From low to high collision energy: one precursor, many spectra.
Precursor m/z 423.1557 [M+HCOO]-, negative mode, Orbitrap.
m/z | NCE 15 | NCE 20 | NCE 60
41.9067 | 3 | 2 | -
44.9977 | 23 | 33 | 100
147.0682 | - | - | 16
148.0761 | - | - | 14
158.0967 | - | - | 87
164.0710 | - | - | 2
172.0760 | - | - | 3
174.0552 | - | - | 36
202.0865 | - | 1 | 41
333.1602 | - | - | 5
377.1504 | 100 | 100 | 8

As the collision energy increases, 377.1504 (C22H21N2O4-) gives way to 44.9977 (CHO2-) as the dominant ion.
formula	C22H22N2O4
smiles	CC(=O)Nc1ccc(CC(=O)N2CCCC3(C2)OC(=O)c2ccccc23)cc1
